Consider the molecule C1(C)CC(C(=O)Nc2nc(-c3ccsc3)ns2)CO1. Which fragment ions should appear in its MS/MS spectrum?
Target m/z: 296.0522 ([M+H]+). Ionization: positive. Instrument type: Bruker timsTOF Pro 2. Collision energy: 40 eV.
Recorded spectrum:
strong (>30%): 141.978 184.000 [C6H6N3S2+]
medium (5-30%): 75.002 83.050 [C5H7O+] 110.006 196.000 [C7H6N3S2+] 209.979 [C7H4N3OS2+]
weak (<5%): 108.999
Ion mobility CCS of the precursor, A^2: 166.3
